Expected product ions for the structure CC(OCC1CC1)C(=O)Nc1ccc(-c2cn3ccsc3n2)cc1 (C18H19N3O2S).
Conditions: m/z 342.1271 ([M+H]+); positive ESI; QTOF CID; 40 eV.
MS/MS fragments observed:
below 5% at m/z 109.0763 / 162.0667 / 215.0520 / 216.0594 / 226.0430 / 255.0458 / 270.0697 / 288.0807.
5-30% at m/z 200.0409 / 244.0697 / 342.1276.
above 30% of base peak at m/z 242.0751.
CCS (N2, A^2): 193.8
